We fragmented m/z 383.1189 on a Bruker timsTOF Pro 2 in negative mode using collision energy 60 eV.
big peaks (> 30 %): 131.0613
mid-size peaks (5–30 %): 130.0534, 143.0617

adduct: [M-H]-
formula: C19H20N4O3S
fragments: 143.0617 C9H7N2-, 131.0613 C8H7N2-, 130.0534 C8H6N2-
smiles: C1CCS(=O)(=O)N1c1ccc(C(=O)NCCc2nc3ccccc3[nH]2)cc1
